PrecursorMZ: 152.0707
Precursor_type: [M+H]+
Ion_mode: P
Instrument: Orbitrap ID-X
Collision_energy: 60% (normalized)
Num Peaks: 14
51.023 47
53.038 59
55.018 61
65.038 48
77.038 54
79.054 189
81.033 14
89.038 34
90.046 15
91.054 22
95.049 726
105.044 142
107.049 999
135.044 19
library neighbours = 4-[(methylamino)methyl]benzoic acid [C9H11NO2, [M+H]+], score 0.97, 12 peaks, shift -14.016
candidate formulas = C8H9NO2 (+0.6 ppm)
formula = C8H9NO2
smiles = C(N)c1ccc(C(=O)O)cc1
name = 4-(Aminomethyl)benzoic acid
